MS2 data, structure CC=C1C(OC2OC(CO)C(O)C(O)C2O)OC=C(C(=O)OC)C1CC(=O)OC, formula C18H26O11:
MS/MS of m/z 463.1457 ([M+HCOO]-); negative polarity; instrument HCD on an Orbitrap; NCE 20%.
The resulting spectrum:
Major (30-100%): 44.998. Moderate (5-30%): 255.086, 185.045, 153.055, 101.024. Minor (0-5%): 301.033.
